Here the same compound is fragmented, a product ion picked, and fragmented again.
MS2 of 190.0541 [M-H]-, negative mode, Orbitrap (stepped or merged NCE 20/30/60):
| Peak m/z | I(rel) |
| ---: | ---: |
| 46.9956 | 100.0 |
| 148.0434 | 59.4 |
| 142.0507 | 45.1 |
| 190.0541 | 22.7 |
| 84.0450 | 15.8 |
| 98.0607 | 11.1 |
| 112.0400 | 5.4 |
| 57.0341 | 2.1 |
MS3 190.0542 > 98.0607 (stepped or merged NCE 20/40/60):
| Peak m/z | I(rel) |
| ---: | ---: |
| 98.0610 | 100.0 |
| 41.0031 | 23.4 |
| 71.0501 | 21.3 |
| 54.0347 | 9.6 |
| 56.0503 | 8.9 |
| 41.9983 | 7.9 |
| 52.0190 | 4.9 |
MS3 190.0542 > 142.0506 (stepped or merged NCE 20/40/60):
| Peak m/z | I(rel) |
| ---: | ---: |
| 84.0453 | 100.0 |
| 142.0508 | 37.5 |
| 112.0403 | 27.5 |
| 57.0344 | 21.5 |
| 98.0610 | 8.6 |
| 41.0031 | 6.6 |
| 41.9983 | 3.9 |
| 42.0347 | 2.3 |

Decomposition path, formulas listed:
C7H12NO3S- -(C2H4O2S)-> C5H8NO-
C7H12NO3S- -(CH4S)-> C6H8NO3-
State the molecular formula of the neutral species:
C7H13NO3S
So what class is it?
Organic acids and derivatives > Carboxylic acids and derivatives > Amino acids, peptides, and analogues
Please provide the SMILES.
CSCCC(NC(C)=O)C(=O)O
Proper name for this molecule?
N-Acetyl-L-methionine
